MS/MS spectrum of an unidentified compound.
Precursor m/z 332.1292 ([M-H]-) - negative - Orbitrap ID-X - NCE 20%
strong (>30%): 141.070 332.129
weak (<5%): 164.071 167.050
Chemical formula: C21H19NO3. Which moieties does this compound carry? ester, amide, benzene ring. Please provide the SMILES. CCOC(=O)c1ccc(NC(=O)Cc2ccc3ccccc3c2)cc1.
